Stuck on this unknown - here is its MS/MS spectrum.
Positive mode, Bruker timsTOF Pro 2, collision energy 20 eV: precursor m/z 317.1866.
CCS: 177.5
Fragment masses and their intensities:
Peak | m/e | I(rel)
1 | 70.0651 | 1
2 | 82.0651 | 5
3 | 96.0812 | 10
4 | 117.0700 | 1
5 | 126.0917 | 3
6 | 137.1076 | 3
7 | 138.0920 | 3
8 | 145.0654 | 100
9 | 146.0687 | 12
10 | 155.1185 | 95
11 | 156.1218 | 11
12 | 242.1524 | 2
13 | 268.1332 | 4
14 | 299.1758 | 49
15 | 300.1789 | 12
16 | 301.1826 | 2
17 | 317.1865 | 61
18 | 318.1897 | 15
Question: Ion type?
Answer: [M+H]+
Question: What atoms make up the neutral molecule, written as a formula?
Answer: C18H24N2O3
Question: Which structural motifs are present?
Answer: amide, alcohol, benzene ring, piperidine
Question: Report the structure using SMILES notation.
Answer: CNC(=O)CC1(O)CCCN(C(=O)c2ccc3c(c2)CCC3)C1
